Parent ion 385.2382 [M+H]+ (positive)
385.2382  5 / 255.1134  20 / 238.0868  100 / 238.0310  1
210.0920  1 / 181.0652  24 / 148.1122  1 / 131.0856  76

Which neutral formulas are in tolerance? C17H38ClN2O3P (+0.2 ppm), C18H38Cl2N2O2 (-0.3 ppm), C17H29F5N4 (-0.8 ppm), C24H32O4 (+2.2 ppm), C18H33N4O3P (+4.9 ppm); 25 CHNOPSFCl formulas within 5 ppm. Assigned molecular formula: C24H32O4. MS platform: Orbitrap ID-X. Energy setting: NCE 15.
